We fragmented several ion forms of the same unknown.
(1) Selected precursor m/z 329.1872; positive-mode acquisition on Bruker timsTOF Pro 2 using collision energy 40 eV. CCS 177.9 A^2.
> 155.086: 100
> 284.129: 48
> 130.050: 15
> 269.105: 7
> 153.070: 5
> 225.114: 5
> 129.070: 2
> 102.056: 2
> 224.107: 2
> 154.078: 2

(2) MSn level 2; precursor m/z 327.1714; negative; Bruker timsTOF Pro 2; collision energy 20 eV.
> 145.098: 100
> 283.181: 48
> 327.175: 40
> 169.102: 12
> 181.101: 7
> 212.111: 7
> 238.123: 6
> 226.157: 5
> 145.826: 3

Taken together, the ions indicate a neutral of 328.1799 from 329.1872 as [M+H]+, 328.1787 from 327.1714 as [M-H]-.
{"formula": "C19H24N2O3", "fragments": "from the [M+H]+ precursor, 284.129 C17H18NO3+, 225.114 C15H15NO+, 155.086 C12H11+, 153.070 C12H9+, 130.050 C5H8NO3+", "smiles": "CC(C(=O)N(CCN(C)C)CC(=O)O)c1ccc2ccccc2c1"}
